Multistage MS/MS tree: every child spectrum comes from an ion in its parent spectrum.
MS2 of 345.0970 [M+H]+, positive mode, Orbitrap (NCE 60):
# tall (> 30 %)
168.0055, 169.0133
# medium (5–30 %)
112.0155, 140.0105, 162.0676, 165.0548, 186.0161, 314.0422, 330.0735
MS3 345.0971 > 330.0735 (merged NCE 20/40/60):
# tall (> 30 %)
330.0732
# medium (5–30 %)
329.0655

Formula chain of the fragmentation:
C18H17O7+ -(CH3)-> C17H14O7+
- Assigned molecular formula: C18H16O7
- NP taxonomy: Shikimates and Phenylpropanoids > Flavonoids
- Structure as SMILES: COc1ccc(-c2cc(=O)c3c(O)c(OC)c(O)cc3o2)cc1OC
- Which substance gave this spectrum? Eupatilin
- Taxa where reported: Chrysanthemum indicum, Artemisia argyi and others
